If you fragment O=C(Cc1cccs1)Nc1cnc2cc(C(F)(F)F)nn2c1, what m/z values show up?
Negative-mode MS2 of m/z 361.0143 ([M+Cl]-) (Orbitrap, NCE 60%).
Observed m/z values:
41.998   0.131 CNO-, 97.011   0.054, 122.990   0.080, 132.043   0.164, 158.022   0.059, 159.030   1.000, 181.032   0.076, 201.038   0.366, 227.017   0.145
